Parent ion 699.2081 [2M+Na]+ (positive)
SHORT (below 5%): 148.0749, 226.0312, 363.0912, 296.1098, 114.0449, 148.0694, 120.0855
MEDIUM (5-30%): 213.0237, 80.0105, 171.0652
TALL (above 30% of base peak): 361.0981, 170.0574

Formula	C19H18N2O2S
Groups	amide, benzene ring, thiazole
Smiles	N(C)(C(=O)Cn1c(-c2ccc(C)cc2)csc1=O)c1ccccc1
Instrument	Bruker timsTOF Pro 2
Collision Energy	60 eV
Ccs	257.7
